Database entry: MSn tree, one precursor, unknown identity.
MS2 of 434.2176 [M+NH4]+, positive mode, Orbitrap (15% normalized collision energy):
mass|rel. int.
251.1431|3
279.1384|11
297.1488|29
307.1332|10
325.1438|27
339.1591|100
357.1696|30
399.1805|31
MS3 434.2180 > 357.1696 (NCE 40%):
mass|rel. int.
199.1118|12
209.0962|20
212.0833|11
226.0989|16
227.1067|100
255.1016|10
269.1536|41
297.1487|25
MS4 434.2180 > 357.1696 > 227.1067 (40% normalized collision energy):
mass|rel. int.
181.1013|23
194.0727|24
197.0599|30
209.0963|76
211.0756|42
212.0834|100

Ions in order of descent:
C23H32NO7+ -(C2H7NO2)-> C21H25O5+ -(C6H10O3)-> C15H15O2+
{"formula": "C23H28O7", "class": "Steroids and steroid derivatives", "smiles": "COC(=O)C1(C)C(=O)C=CC2(C)c3c(O)cc(C(C)C)cc3C(O)C(OC(C)=O)C12", "reported_from": "Leonurus sibiricus, Chaiturus marrubiastrum"}
